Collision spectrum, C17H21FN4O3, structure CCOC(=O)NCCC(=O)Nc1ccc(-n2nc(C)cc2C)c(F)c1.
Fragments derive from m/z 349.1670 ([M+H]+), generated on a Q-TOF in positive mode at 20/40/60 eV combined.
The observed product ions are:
INTENSE (> 30 %): 206.1091 [C11H13FN3+] 349.1676 [C17H22FN4O3+]
MODERATE (5–30 %): 98.0238 [C4H4NO2+] 102.0552 [C4H8NO2+] 144.0659 [C6H10NO3+] 145.0756 150.0591 [C8H7FN2+] 165.0795 166.0778 186.1027 [C11H12N3+] 260.1199 [C14H15FN3O+] 303.1252 [C15H16FN4O2+]
Ion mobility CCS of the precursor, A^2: 189.3
